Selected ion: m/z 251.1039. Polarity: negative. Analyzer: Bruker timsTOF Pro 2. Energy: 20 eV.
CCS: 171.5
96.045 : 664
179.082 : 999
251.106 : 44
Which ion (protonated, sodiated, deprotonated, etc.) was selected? [M-H]-. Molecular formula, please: C12H16N2O4. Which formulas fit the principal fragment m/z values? 179.082 C9H11N2O2-, 96.045 C5H6NO-. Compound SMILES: Cc1nc(C)c(C(=O)N(CCC(=O)O)C2CC2)o1. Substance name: 3-[N-cyclopropyl-1-(2,4-dimethyl-1,3-oxazol-5-yl)formamido]propanoic acid.
